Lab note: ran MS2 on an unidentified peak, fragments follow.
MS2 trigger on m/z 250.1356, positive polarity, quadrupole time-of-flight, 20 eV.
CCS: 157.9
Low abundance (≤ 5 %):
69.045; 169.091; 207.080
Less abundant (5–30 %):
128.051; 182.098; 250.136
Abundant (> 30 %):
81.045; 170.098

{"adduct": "[M+H]+", "formula": "C13H16FN3O", "smiles": "CCCOc1cc(F)ccc1NCc1ncc[nH]1"}
